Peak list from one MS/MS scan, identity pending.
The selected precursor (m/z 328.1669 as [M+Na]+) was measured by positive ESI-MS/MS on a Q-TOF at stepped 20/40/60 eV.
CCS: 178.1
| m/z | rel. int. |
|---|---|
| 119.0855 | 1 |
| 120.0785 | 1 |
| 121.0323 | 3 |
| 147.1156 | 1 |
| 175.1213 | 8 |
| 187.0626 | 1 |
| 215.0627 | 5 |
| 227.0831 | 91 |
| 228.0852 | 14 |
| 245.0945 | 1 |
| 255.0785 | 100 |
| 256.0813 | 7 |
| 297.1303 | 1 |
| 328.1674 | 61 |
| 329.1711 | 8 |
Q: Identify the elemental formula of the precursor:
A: C13H27N3NaO3S+
Q: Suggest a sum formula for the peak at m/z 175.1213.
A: C9H16N2Na+
Q: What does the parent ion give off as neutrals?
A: C4H11N (diethylamine) to 255.0785
Q: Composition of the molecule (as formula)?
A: C13H27N3O3S
Q: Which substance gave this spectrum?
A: diethyl({[1-(2-methylpiperidin-1-yl)-1-oxopropan-2-yl]sulfamoyl})amine
Q: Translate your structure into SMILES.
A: CCN(CC)S(=O)(=O)NC(C)C(=O)N1CCCCC1C
